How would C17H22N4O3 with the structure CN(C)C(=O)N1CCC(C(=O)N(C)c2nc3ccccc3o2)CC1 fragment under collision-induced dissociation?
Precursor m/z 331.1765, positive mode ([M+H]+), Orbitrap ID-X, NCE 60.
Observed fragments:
65.038 | 0.024; 67.054 | 0.369; 72.044 | 1.000; 110.060 | 0.156; 134.047 | 0.046; 149.071 | 0.936
